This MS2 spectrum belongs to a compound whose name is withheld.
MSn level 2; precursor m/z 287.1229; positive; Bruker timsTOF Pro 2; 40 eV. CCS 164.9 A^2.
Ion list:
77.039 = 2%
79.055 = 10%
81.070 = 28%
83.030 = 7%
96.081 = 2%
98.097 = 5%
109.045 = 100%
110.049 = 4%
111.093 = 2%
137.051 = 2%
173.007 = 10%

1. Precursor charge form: [M+H]+
2. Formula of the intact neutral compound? C13H19FN2O2S
3. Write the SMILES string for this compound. Cc1c(F)cccc1S(=O)(=O)NC1CCCC1CN
4. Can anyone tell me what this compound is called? N-[2-(aminomethyl)cyclopentyl]-3-fluoro-2-methylbenzene-1-sulfonamide
